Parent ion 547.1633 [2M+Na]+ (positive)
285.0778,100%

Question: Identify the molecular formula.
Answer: C12H14N4OS
Question: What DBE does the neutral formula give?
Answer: 8
Question: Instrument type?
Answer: Bruker timsTOF Pro 2
Question: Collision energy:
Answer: 20/40/60 eV combined
Question: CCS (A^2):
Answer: 225.3
